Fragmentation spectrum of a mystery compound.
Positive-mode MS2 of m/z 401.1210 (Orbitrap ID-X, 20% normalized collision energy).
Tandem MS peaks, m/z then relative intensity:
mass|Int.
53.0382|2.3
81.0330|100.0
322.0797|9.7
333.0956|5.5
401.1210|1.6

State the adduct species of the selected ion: [M+H]+
Formula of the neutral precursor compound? C20H15F3N4O2
Connectivity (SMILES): Cc1ccc(-c2cc(C(F)(F)F)n3nc(C(=O)NCc4ccco4)cc3n2)cc1
